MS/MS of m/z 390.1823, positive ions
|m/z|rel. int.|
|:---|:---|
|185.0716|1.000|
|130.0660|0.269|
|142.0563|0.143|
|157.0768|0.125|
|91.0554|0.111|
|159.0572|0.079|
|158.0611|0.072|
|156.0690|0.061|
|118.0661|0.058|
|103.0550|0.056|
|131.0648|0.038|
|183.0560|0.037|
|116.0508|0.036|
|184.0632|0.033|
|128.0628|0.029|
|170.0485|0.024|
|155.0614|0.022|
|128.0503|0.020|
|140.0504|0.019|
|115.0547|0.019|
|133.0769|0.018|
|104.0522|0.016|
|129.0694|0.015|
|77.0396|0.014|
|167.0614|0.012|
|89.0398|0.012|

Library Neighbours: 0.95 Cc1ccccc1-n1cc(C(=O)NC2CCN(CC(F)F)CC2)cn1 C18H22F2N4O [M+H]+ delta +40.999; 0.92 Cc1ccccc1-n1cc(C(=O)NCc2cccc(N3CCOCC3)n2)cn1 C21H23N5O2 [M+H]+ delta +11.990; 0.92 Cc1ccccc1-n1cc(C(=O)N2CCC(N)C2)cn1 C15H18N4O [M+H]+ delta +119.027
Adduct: [M+H]+
Neutral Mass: 389.1739
Candidate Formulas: C23H23N3O3 (+2.8 ppm), C10H25F2N9O3S (-4.9 ppm), C14H29ClFN3O6 (+5.5 ppm), C20H24F5NO (-7.1 ppm); 88 CHNOPSFCl formulas within 10 ppm
Formula: C23H23N3O3
Fragments: 185.0716 C11H9N2O+; 183.0560 C11H7N2O+; 158.0611 C10H8NO+; 157.0768 C10H9N2+; 156.0690 C10H8N2+; 130.0660 C9H8N+; 103.0550 C8H7+; 91.0554 C7H7+
Smiles: Cc1ccccc1-n1cc(C(=O)N2CCC(C(=O)O)(c3ccccc3)CC2)cn1
Name: 1-[1-(2-methylphenyl)-1H-pyrazole-4-carbonyl]-4-phenylpiperidine-4-carboxylic acid
Instrument: Bruker timsTOF Pro 2
Collision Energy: 60 eV
Ccs: 201.4
